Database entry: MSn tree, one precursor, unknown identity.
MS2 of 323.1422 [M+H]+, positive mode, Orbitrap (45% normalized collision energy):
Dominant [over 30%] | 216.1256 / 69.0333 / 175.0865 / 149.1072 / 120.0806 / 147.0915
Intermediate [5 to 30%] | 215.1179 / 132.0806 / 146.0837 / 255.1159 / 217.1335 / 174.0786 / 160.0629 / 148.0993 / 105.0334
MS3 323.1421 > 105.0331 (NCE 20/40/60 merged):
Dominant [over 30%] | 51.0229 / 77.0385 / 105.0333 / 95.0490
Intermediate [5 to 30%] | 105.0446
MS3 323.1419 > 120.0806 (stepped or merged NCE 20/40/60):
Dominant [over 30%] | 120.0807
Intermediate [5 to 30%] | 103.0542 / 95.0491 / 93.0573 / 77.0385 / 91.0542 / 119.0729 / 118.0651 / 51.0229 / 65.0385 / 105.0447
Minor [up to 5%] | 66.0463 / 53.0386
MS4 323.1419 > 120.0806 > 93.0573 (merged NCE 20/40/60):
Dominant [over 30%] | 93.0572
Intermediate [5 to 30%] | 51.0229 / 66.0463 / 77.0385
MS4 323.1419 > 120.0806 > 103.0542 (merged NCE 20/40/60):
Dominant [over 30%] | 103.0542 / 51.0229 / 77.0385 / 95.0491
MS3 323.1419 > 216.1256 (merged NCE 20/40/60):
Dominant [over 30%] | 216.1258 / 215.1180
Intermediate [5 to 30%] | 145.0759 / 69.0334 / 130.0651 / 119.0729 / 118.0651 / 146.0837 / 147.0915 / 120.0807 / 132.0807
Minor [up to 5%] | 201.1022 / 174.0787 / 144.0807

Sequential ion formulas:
C16H23N2O3S+ -(C9H18N2O2S)-> C7H5O+
C16H23N2O3S+ -(C8H13NO3S)-> C8H10N+ -(C2H3)-> C6H7N+
C16H23N2O3S+ -(C8H13NO3S)-> C8H10N+ -(H3N)-> C8H7+
C16H23N2O3S+ -(C3H7O2S)-> C13H16N2O+
Formula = C16H22N2O3S
Smiles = CC(C)S(=O)(=O)Nc1ccc2c(c1)CN(C(=O)C1CC1)CC2
